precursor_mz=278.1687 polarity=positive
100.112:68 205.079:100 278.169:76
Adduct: [M+H]+
Candidate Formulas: C15H23N3S (+0.6 ppm), C14H25ClFNO (+2.0 ppm), C12H24FN3OS (-3.6 ppm), C12H21F2N3O2 (+4.5 ppm); 5 CHNOPSFCl formulas within 5 ppm
Formula: C15H23N3S
Smiles: CCN(CC)CCNc1nc2c(C)ccc(C)c2s1
Instrument: Orbitrap ID-X
Collision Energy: NCE 20%
